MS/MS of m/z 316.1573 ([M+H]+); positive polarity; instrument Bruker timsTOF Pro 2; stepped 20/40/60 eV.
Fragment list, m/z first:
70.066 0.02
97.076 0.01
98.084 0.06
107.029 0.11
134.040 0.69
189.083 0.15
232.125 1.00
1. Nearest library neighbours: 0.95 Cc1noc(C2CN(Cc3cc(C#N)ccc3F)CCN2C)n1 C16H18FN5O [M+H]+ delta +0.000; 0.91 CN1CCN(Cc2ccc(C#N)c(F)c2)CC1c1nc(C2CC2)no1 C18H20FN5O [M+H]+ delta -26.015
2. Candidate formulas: C15H25NO4S (-1.3 ppm), C10H26ClN5O2S (+1.4 ppm), C16H18FN5O (+1.5 ppm), C14H23FN3O2P (-3.7 ppm), C18H21NO4 (+9.4 ppm); 33 CHNOPSFCl formulas within 10 ppm
3. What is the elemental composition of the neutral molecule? C16H18FN5O
4. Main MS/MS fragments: 232.125 C13H15FN3+; 189.083 C11H10FN2+; 134.040 C8H5FN+; 107.029 C7H4F+; 98.084 C5H10N2+
5. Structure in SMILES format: C(#N)c1cc(CN2CCN(C)C(c3nc(C)no3)C2)ccc1F
